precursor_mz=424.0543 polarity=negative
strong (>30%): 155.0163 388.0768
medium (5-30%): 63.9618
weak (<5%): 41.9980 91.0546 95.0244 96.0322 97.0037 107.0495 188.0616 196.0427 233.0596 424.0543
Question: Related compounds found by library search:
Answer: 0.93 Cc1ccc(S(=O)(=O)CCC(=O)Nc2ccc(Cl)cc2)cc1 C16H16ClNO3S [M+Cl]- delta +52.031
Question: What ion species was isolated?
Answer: [M+Cl]-
Question: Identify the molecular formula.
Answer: C18H16FN3O4S
Question: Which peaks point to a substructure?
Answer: 41.9980 = cyanate
Question: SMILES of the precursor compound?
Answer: c1cc(S(=O)(=O)n2ccn(CC(=O)Nc3cccc(F)c3)c2=O)ccc1C
Question: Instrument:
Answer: Orbitrap ID-X
Question: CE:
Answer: stepped or merged NCE 15/20/60
